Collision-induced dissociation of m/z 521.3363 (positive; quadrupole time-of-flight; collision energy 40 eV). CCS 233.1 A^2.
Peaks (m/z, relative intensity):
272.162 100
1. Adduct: [2M+Na]+
2. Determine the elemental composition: C15H23NO2
3. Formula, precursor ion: C30H46N2NaO4+
4. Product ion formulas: 272.162 C15H23NNaO2+
